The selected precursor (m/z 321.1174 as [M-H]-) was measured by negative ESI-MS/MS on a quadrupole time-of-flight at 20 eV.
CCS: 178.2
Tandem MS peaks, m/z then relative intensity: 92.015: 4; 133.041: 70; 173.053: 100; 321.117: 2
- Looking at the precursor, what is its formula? C15H15F2N4O2-
- Product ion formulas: 173.053 C7H7F2N2O-, 133.041 C7H5N2O-
- Suggest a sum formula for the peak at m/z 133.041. C7H5N2O-
- Give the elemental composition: C15H16F2N4O2
- Proposed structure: CC(NC(=O)Nc1cccc(OCC(F)F)n1)c1cccnc1
